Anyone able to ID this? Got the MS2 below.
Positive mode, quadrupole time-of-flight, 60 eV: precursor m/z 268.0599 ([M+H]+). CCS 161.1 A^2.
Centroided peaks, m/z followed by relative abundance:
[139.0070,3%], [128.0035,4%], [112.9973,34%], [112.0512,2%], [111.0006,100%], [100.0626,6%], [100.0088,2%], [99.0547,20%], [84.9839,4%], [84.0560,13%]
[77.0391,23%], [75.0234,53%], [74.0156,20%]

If [M+H]+ is correct, the neutral compound is 268.0599 - 1.0073 = 267.0526 Da.
Mass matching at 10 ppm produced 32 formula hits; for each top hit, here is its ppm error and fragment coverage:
C10H10ClN5O2 +1.2 ppm, 100%
C9H10N5O3P +1.9 ppm, 100%
C6H8F3N7S +4.6 ppm, 100%
Fragment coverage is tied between C10H10ClN5O2 and C9H10N5O3P; the assignment is C10H10ClN5O2 (+1.2 ppm, RDBE 8).
Major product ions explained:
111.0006 C6H4Cl+, loss of C4H7N5O2
100.0626 C2H6N5+, loss of C8H5ClO2
77.0391 C6H5+, loss of C4H6ClN5O2; phenyl
75.0234 C6H3+, loss of C4H8ClN5O2
74.0156 C6H2+, loss of C4H9ClN5O2
Here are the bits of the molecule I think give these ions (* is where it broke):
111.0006 *c1ccc(Cl)cc1
100.0626 *Nc1nnn(C)n1
77.0391 *c1ccc(*)cc1
75.0234 *c1ccc(*)cc1
All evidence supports C10H10ClN5O2 with the connectivity Cn1nnc(NC(=O)COc2ccc(Cl)cc2)n1.
